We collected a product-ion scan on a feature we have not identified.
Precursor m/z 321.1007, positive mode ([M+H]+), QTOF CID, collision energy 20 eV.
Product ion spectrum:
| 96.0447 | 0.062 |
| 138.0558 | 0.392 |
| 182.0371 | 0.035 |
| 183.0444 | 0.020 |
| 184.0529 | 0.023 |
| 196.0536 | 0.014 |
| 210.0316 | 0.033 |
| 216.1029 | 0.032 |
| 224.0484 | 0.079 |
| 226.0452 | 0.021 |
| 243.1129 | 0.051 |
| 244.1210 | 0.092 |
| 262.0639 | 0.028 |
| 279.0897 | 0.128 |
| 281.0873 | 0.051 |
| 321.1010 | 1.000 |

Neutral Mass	320.0928
Precursor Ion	C16H18ClN2O3+
Fragments	279.0897 C14H16ClN2O2+, 244.1210 C14H16N2O2+, 138.0558 C7H8NO2+
Formula	C16H17ClN2O3
Rdbe	9
Groups	amide, benzene ring, aryl chloride
Smiles	CCc1noc(C)c1C(=O)N1CC(C)Oc2c(Cl)cccc21
